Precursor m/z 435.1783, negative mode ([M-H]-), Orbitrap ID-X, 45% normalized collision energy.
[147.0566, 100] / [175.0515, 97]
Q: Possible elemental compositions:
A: C22H24N6O4 (-0.7 ppm), C12H30F2N8O3S2 (+1.2 ppm), C22H30ClFN4S (-1.8 ppm), C23H20N10 (-3.8 ppm), C12H25ClF4N10O (+4.2 ppm); 95 CHNOPSFCl formulas within 5 ppm
Q: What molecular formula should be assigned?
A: C22H24N6O4
Q: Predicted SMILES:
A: COC(=O)c1ccc(Nc2nc(Nc3cccc(OC)c3)nc(N3CCOCC3)n2)cc1
